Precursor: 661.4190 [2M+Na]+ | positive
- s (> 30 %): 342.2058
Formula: C19H29NO3
Precursor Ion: C38H58N2NaO6+
Instrument: Bruker timsTOF Pro 2
Collision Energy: stepped 20/40/60 eV
Ccs: 267.9
